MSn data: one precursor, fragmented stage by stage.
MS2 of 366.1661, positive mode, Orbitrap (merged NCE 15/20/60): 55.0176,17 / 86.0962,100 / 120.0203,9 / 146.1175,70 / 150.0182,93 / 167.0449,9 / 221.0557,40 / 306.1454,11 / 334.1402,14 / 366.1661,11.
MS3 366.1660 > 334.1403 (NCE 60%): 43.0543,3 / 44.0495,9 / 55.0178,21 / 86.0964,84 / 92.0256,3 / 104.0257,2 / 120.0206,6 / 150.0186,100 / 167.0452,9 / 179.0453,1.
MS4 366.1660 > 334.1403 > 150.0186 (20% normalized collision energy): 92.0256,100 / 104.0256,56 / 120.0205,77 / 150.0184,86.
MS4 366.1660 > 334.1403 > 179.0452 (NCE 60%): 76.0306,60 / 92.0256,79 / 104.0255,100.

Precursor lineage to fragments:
C17H24N3O6+ -(CH4O)-> C16H20N3O5+ -(C9H16N2O2)-> C7H4NO3+
C17H24N3O6+ -(CH4O)-> C16H20N3O5+ -(C8H13NO2)-> C8H7N2O3+
Q: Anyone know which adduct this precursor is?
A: [M+H]+
Q: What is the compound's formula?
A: C17H23N3O6
Q: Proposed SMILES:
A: COC(=O)C(CC(C)C)NC(=O)CCNC(=O)c1ccc([N+](=O)[O-])cc1
